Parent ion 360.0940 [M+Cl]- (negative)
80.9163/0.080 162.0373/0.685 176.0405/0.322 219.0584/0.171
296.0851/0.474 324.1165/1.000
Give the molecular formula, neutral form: C18H19N3OS
Annotate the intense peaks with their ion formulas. 324.1165 C18H18N3OS-
What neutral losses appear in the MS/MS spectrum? ClH (hydrogen chloride) to 324.1165
Groups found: benzene ring; thiophene; pyrimidine
Structure, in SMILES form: Cn1c(NCc2ccccc2)nc2sc3c(c2c1=O)CCCC3
Instrument: Orbitrap ID-X
CE: NCE 60%
